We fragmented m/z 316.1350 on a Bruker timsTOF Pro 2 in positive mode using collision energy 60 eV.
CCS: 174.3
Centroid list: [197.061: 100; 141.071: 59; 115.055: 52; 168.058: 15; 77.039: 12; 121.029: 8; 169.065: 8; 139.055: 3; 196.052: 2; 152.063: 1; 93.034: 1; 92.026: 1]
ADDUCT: [M+H]+
PRECURSOR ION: C18H19FNO3+
FRAGMENTS: 169.065 C12H9O+, 115.055 C6H8FO+, 77.039 C3H6FO+
FORMULA: C18H18FNO3
RDBE: 10
SMILES: O=C(c1ccccc1Oc1ccccc1)N1CCC(F)(CO)C1
NAME: [3-fluoro-1-(2-phenoxybenzoyl)pyrrolidin-3-yl]methanol
